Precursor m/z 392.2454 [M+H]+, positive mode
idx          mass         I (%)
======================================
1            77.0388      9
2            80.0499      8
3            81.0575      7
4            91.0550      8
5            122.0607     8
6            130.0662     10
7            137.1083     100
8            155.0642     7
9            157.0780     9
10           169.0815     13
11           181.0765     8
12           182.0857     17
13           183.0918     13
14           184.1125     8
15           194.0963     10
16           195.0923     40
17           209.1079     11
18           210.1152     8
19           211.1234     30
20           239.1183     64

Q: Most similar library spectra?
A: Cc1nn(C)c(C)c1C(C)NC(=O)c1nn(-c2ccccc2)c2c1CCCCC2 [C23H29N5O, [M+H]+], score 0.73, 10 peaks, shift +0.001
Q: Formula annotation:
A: C23H29N5O
Q: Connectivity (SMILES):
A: Cc1nn(C)c(C)c1CCNC(=O)c1nn(-c2ccccc2)c2c1CCCCC2
Q: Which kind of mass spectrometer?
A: Bruker timsTOF Pro 2
Q: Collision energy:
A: 60 eV
Q: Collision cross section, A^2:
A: 199.8
